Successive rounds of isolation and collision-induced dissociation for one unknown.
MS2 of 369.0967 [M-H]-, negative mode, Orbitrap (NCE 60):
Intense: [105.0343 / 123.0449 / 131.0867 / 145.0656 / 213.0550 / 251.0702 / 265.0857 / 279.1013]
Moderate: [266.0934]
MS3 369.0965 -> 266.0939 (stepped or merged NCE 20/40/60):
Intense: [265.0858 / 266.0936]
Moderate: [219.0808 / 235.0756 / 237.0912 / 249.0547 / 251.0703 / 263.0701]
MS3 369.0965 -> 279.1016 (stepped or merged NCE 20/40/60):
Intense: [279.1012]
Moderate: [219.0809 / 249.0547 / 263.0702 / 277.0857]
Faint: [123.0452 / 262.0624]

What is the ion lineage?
C20H17O7- -(C3H3O4)-> C17H14O3-
C20H17O7- -(C2H2O4)-> C18H15O3-
State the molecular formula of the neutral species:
C20H18O7
Compound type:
Depsides and depsidones
Annotation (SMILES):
CC=C(C)c1c2c(c(C)c(O)c1C(=O)O)OC(=O)c1c(C)cc(O)cc1O2
Substance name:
aspergillusidone A
